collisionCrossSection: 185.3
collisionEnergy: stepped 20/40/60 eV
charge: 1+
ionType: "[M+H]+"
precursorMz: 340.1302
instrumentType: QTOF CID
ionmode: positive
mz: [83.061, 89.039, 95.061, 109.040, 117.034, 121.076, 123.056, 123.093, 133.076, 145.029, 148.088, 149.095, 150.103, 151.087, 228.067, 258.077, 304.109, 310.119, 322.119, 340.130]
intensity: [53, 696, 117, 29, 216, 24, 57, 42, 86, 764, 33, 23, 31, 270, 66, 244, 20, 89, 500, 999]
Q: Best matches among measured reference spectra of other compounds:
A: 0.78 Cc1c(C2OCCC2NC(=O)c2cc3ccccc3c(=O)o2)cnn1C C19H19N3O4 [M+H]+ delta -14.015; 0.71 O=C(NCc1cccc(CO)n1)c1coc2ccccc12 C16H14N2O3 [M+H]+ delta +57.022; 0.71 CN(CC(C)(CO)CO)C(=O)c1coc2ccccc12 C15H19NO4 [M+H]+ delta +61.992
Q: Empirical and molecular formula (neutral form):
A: C18H17N3O4
Q: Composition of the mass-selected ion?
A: C18H18N3O4+
Q: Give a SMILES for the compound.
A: Cn1nccc1C1OCCC1NC(=O)c1cc2ccccc2c(=O)o1
